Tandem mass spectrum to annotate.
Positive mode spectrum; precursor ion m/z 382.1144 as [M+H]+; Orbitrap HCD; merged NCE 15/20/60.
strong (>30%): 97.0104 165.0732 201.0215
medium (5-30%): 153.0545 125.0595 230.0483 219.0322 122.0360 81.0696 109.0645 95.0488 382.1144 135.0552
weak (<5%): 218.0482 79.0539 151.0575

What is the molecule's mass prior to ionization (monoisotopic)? 381.1069. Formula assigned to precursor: C18H24NO4S2+. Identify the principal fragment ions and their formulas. 230.0483 C9H12NO4S+, 201.0215 C8H9O4S+, 165.0732 C10H13S+, 125.0595 C7H9O2+, 97.0104 C5H5S+. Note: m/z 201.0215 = C8H9O4S+. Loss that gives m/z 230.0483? C9H12S. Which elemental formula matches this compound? C18H23NO4S2. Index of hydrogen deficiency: 8. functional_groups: methoxy, sulfonamide, benzene ring, thiophene. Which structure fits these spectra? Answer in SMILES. c1(OC)cc(OC)ccc1S(=O)(=O)NCC1(c2cccs2)CCCC1.
